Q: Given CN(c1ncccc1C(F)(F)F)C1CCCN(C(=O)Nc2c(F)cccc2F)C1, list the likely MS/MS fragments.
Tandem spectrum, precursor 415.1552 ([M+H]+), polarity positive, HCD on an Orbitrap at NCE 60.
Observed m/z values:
286.116 16 C13H15F3N3O+
201.064 3 C9H8F3N2+
110.059 6 C6H8NO+
84.080 100 C5H10N+
82.065 3 C5H8N+
67.054 11 C5H7+
56.049 25 C3H6N+
55.054 6 C4H7+
